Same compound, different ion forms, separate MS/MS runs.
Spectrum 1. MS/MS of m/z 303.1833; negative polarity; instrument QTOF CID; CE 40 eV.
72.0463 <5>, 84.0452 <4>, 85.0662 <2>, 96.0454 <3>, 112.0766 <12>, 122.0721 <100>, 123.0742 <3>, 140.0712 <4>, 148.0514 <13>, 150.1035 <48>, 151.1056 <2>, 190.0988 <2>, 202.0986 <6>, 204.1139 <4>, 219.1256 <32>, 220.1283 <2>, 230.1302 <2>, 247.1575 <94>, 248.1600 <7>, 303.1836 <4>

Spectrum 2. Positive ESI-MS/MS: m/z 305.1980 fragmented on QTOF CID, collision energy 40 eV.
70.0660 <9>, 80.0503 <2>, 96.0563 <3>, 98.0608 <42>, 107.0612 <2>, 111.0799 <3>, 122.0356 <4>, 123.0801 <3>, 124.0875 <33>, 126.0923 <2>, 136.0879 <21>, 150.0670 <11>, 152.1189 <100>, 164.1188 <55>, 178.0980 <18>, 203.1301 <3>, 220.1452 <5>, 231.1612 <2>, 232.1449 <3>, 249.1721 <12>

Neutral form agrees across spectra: 304.1906 from 303.1833 as [M-H]-; 304.1907 from 305.1980 as [M+H]+.
Question: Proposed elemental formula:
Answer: C16H24N4O2
Question: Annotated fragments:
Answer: from the [M-H]- precursor, 247.1575 C13H19N4O-; 219.1256 C11H15N4O-; 150.1035 C8H12N3-; 148.0514 C7H6N3O-; 122.0721 C6H8N3-
Question: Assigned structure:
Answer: CCC(=O)N1CCC(C(=O)Nc2cc(C3CC3)n(CC)n2)C1
